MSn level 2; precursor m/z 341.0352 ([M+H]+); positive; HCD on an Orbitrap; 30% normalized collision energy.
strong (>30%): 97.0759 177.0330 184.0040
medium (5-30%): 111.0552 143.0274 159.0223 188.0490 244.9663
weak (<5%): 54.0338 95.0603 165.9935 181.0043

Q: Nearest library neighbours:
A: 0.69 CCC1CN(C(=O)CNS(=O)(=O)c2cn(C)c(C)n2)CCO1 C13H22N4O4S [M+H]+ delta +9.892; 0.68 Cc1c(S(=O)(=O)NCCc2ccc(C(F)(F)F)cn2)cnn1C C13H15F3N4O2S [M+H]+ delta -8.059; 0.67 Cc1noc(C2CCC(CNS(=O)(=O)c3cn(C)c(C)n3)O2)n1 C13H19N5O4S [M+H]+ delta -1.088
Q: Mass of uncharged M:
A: 340.0276
Q: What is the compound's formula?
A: C10H11F3N4O2S2
Q: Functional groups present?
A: sulfonamide, pyrazole, thiazole, trifluoromethyl
Q: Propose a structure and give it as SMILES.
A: Cc1cnn(C)c1S(=O)(=O)NCc1nc(C(F)(F)F)cs1
